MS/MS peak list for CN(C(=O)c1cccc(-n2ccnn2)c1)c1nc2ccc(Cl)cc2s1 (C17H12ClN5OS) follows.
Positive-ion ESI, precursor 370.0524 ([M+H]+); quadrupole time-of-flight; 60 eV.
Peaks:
74.016 | 8%
75.024 | 66%
89.039 | 100%
104.026 | 5%
116.050 | 87%
144.046 | 8%
